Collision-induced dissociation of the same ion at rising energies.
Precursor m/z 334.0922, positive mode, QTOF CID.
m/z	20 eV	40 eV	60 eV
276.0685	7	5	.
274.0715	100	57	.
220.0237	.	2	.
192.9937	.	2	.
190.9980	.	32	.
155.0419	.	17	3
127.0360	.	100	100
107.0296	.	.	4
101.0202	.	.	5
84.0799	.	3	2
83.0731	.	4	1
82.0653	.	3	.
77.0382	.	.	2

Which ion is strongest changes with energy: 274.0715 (C12H14F2NO2S+) at the low end, 127.0360 (C7H5F2+) at the high end.
Adduct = [M+H]+
Formula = C14H17F2NO4S
Smiles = O=C(O)CC1CCCCN1S(=O)(=O)c1cccc(C(F)F)c1
